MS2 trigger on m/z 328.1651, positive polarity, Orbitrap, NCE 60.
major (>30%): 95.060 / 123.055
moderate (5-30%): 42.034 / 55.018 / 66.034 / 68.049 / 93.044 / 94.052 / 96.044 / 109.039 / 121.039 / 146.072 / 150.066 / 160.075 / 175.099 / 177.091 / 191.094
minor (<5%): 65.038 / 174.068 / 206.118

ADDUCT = [M+H]+
FORMULA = C18H21N3O3
SMILES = COc1cc2c(cc1OC)CCN(C(=O)c1ccnnc1C)CC2
